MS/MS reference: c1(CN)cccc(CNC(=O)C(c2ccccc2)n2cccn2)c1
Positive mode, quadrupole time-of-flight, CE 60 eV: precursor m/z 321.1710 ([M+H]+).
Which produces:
HIGH	91.054 [C7H7+]	178.079
MID	77.039 [C6H5+]	103.054 [C8H7+]	118.066 [C8H8N+]	120.081 [C8H10N+]	165.070	191.086
CCS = 172.7
